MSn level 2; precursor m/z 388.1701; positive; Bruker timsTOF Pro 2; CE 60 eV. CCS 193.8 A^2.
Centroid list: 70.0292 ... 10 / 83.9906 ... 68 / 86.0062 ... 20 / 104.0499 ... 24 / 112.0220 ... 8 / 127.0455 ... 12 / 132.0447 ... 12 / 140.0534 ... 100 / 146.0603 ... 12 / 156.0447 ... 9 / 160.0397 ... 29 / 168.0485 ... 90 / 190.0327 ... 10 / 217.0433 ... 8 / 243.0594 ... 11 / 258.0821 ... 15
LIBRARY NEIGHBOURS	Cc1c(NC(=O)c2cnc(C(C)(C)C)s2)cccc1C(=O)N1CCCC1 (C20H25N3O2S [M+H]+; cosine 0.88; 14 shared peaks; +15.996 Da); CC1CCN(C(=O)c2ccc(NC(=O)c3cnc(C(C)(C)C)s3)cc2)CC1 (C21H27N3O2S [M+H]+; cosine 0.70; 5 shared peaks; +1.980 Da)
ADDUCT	[M+H]+
NEUTRAL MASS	387.1617
FORMULA	C20H25N3O3S
PRECURSOR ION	C20H26N3O3S+
FRAGMENTS	258.0821 C14H14N2OS+, 168.0485 C8H10NOS+, 160.0397 C9H6NO2+, 140.0534 C7H10NS+, 127.0455 C6H9NS+, 104.0499 C7H6N+, 86.0062 C3H4NS+, 83.9906 C3H2NS+
SMILES	Cc1c(NC(=O)c2cnc(C(C)(C)C)s2)cccc1C(=O)N1CCOCC1
NAME	2-tert-butyl-N-[2-methyl-3-(morpholine-4-carbonyl)phenyl]-1,3-thiazole-5-carboxamide
